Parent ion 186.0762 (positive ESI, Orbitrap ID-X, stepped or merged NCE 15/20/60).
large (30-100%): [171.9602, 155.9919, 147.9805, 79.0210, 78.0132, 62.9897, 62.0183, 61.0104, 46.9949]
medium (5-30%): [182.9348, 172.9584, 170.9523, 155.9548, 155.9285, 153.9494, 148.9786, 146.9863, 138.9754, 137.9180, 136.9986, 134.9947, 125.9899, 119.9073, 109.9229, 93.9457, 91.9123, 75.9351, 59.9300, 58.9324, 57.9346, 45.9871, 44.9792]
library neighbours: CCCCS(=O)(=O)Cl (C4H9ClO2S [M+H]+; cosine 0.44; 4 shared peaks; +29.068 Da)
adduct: [M+H-2H2O]+
neutral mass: 221.0899
formula: C8H15NO6
np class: Carbohydrates > Aminosugars and aminoglycosides
groups: amide; alcohol
smiles: CC(=O)NC1C(O)OC(CO)C(O)C1O
reported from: Homo sapiens, Escherichia coli and others
